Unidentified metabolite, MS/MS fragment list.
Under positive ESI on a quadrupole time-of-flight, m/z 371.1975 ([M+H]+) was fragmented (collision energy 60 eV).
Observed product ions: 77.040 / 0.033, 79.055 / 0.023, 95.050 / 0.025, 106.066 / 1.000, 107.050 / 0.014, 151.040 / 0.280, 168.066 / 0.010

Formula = C21H26N2O4
Smiles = COc1ccc(C(=O)NCc2ccc(NC(C)=O)cc2)c(OCC(C)C)c1
